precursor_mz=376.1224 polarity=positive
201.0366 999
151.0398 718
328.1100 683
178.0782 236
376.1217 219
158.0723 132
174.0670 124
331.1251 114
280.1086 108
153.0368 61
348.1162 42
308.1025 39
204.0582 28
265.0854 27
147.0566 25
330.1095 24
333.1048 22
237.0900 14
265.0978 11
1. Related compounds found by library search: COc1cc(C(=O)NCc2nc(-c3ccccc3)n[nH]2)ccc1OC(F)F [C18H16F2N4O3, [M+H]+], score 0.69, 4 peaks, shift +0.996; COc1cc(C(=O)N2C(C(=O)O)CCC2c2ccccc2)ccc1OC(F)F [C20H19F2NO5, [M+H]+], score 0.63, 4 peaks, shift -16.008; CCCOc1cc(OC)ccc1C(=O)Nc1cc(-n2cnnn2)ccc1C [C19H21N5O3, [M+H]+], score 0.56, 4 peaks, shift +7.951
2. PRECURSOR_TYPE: [M+H]+
3. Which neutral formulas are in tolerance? C16H23Cl2F4N (+2.0 ppm), C17H15F2N5O3 (+2.2 ppm), C17H21N5OS2 (-9.7 ppm); 107 CHNOPSFCl formulas within 10 ppm
4. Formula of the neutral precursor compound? C17H15F2N5O3
5. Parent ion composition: C17H16F2N5O3+
6. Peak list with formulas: 201.0366 C9H7F2O3+; 151.0398 C8H7O3+
7. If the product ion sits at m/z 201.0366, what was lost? C8H9N5
8. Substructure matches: amide, methoxy, benzene ring
9. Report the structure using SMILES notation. COc1ccc(C(=O)Nc2cc(-n3cnnn3)ccc2C)c(OC(F)F)c1
10. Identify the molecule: 2-(difluoromethoxy)-4-methoxy-N-[2-methyl-5-(1H-1,2,3,4-tetrazol-1-yl)phenyl]benzamide
11. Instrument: Bruker timsTOF Pro 2
12. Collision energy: 20 eV
13. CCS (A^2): 192.3
